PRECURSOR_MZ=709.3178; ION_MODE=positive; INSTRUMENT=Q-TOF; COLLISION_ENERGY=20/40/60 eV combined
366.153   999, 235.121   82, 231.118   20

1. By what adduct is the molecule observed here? [2M+Na]+
2. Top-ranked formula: C17H21N5O3
3. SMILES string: COc1cc(C)nc(N2CCN(C(=O)c3cc(C4CC4)on3)CC2)n1
